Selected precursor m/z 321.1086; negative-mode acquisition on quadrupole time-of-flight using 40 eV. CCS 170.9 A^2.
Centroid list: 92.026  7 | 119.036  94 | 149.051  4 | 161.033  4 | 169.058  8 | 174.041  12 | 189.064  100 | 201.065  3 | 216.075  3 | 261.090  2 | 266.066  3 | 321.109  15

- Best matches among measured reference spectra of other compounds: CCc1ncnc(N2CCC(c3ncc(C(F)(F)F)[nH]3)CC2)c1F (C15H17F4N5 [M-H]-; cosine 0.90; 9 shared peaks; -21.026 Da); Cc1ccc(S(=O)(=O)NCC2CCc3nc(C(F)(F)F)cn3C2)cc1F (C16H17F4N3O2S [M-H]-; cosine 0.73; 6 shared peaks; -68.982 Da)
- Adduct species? [M-H]-
- Monoisotopic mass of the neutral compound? 322.1154
- Candidate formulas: C14H13F3N6 (+1.5 ppm), C21H16F2O (-3.2 ppm), C8H16ClFN10O (-6.9 ppm), C18H20ClFO2 (+7.1 ppm), C9H20F2N2O8 (-9.0 ppm); 61 CHNOPSFCl formulas within 10 ppm
- Formula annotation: C14H13F3N6
- Which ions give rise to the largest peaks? 189.064 C8H8F3N2-; 174.041 C7H5F3N2-; 119.036 C5H3N4-
- Unsaturation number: 10
- Name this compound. 3-{4-[4-(trifluoromethyl)-1H-imidazol-2-yl]piperidin-1-yl}pyrazine-2-carbonitrile
- Which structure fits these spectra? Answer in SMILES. c1cnc(C#N)c(N2CCC(c3nc(C(F)(F)F)c[nH]3)CC2)n1
